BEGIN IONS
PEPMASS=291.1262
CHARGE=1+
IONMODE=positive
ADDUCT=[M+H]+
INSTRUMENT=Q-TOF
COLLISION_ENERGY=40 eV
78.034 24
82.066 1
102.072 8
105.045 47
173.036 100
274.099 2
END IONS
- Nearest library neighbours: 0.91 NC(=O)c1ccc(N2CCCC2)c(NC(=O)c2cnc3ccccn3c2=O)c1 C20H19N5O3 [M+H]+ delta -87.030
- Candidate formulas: C6H17ClF2N8O (+2.5 ppm), C14H15FN4O2 (+3.5 ppm), C15H24Cl2O (-5.2 ppm), C9H15F5N4O (+8.0 ppm), C13H19FO6 (+8.1 ppm); 31 CHNOPSFCl formulas within 10 ppm
- What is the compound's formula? C14H15FN4O2
- SMILES: O=C(NCC1CC(F)CN1)c1cnc2ccccn2c1=O
